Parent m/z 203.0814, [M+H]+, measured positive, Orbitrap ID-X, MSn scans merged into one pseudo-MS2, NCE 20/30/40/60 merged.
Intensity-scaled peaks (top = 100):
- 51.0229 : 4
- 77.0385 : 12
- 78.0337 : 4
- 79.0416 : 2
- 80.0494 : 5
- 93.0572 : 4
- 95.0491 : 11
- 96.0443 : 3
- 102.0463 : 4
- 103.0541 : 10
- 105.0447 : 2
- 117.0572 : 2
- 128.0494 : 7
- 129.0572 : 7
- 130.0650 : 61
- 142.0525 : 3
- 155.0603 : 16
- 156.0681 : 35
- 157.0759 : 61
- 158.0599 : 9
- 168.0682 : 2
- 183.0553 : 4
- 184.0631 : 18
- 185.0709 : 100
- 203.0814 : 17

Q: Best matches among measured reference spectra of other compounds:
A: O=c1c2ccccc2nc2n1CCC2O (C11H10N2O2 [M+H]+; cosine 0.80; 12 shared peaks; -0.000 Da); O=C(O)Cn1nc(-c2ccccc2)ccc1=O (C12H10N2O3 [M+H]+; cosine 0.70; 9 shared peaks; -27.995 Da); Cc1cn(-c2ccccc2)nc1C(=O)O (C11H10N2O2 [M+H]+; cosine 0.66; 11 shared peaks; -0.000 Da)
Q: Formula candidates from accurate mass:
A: C11H10N2O2 (-0.5 ppm), C8H14ClF3 (+2.5 ppm), C6H11ClN6 (+3.7 ppm)
Q: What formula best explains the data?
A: C11H10N2O2
Q: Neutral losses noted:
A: H2O (water) to 185.0709; CH2O2 (formic acid (or H2O + CO)) to 157.0759
Q: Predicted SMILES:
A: c1(C(=O)O)cccn1Cc1ccncc1
Q: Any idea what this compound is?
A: 1-(pyridin-4-ylmethyl)-1H-pyrrole-2-carboxylic acid
